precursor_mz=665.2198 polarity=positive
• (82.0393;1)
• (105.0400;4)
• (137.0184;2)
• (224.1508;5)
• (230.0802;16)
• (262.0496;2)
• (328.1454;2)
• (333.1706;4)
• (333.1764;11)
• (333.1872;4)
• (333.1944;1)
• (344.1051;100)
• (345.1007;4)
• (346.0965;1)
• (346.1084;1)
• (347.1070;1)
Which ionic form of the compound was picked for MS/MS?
[2M+Na]+
Composition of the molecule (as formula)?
C15H19N3O3S
Detected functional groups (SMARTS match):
amide, methoxy, thioether, benzene ring, imidazole
Output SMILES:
COc1ccc(OC)c(NC(=O)C(C)Sc2nccn2C)c1
Instrument:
Bruker timsTOF Pro 2
Collision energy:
40 eV
CCS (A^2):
243.6
